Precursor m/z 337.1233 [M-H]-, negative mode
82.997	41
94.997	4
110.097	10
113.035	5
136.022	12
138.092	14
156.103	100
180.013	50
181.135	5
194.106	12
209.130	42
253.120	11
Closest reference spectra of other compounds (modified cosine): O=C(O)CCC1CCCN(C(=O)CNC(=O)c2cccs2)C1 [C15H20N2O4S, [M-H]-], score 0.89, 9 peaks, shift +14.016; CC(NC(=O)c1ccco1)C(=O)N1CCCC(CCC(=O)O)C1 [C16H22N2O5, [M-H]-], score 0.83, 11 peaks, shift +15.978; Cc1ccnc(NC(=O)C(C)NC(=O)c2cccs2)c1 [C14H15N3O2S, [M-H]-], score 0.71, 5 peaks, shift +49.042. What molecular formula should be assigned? C16H22N2O4S. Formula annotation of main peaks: 209.130 C11H17N2O2-; 180.013 C8H6NO2S-; 156.103 C8H14NO2-; 138.092 C8H12NO-; 82.997 C4H3S-. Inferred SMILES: CC(NC(=O)c1cccs1)C(=O)N1CCCCC1CCC(=O)O. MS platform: Bruker timsTOF Pro 2. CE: 40 eV. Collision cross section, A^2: 178.2.
